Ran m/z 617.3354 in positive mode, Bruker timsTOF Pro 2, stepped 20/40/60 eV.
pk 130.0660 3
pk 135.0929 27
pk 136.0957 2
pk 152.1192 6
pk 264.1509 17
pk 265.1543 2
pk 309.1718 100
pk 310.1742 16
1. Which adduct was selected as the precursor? [2M+H]+
2. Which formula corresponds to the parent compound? C18H20N4O
3. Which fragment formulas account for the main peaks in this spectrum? 309.1718 C18H21N4O+; 152.1192 C8H14N3+; 135.0929 C8H11N2+; 130.0660 C9H8N+
4. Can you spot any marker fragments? 130.0660 = indolylmethyl (quinolinium)
5. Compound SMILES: O=C(Cc1c[nH]c2ccccc12)NCc1[nH]nc2c1CCCC2
